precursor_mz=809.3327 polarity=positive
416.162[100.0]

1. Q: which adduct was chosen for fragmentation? [2M+Na]+
2. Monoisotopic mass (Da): 393.1722
3. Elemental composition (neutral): C19H27N3O4S
4. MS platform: Bruker timsTOF Pro 2
5. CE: 40 eV
6. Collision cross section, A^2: 271.7
